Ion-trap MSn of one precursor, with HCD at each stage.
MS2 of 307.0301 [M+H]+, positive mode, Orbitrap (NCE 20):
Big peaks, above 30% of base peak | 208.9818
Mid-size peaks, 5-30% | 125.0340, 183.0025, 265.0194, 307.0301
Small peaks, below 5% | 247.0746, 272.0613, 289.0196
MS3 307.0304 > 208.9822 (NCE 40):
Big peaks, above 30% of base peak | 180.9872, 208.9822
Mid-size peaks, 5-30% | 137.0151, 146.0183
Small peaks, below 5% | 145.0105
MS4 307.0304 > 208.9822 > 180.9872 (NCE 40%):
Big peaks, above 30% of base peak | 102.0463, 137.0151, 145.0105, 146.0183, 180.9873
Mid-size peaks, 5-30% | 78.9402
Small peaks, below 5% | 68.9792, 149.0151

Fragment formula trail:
C14H12ClN2O2S+ -(C4H6N2O)-> C10H6ClOS+ -(CO)-> C9H6ClS+
FORMULA	C14H11ClN2O2S
SMILES	Cc1ccc2c(Cl)c(C(=O)Nc3cc(C)on3)sc2c1
